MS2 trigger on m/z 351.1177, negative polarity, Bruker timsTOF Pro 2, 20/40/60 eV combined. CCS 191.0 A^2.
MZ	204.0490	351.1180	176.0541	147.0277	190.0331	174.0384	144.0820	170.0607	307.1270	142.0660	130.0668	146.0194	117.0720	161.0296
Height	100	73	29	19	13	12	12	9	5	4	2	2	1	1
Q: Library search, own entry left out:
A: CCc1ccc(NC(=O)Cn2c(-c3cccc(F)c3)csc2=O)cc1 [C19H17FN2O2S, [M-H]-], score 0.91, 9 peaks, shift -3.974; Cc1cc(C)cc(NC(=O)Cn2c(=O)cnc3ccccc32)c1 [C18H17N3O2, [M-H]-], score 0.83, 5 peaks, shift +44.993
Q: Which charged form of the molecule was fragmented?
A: [M-H]-
Q: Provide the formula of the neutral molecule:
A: C20H20N2O2S
Q: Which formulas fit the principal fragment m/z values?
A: 307.1270 C19H19N2S-, 204.0490 C11H10NOS-, 190.0331 C10H8NOS-, 176.0541 C10H10NS-, 174.0384 C10H8NS-, 144.0820 C10H10N-, 142.0660 C10H8N-
Q: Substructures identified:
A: amide; benzene ring; thiazole
Q: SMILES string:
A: Cc1ccc(-c2csc(=O)n2CC(=O)Nc2ccc(C)cc2C)cc1
